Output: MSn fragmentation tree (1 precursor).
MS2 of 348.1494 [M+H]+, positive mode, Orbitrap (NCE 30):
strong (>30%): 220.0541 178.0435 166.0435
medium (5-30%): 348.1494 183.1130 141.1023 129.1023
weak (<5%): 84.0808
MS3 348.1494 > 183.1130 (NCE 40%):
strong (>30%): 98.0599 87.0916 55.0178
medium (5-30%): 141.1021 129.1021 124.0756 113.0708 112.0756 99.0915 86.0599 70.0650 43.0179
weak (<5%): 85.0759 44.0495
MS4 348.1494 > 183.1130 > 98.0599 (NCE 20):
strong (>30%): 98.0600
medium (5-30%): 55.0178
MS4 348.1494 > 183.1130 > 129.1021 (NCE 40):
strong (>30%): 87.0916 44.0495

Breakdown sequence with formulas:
C16H22N5O2S+ -(C7H7N3S)-> C9H15N2O2+ -(C4H7NO)-> C5H8NO+
C16H22N5O2S+ -(C7H7N3S)-> C9H15N2O2+ -(C3H2O)-> C6H13N2O+
Question: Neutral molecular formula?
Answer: C16H21N5O2S
Question: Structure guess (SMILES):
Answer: CC(=O)N1CCN(C(=O)CCNc2ncnc3scc(C)c23)CC1
